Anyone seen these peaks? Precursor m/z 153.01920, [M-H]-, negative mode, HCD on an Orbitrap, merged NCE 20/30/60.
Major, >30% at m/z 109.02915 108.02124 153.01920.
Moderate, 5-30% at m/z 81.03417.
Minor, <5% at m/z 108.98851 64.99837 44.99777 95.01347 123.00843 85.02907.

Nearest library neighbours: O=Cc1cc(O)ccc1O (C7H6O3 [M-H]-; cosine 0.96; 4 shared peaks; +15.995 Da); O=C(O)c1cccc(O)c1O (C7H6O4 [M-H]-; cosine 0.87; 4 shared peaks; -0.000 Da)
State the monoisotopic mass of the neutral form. 154.0266
Write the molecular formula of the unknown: C7H6O4
Give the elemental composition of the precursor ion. C7H5O4-
SMILES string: O=C(O)c1cc(O)ccc1O
So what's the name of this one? 2,5-DIHYDROXYBENZOIC ACID
Name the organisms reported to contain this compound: Salvia officinalis, Vitis vinifera, Scrophularia frutescens, Salvia rosmarinus and others
